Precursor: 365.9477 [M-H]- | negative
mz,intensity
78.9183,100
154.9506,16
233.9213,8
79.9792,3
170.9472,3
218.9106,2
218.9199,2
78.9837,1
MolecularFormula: C11H14BrNO4S2
Which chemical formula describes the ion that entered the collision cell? C11H13BrNO4S2-
Product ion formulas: 154.9506 C6H4Br-, 78.9183 Br-
Propose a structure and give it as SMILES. CSCCC(NS(=O)(=O)c1ccc(Br)cc1)C(=O)O
What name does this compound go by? 2-(4-bromobenzenesulfonamido)-4-(methylsulfanyl)butanoic acid
Instrument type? Bruker timsTOF Pro 2
Energy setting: 60 eV
CCS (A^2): 182.0
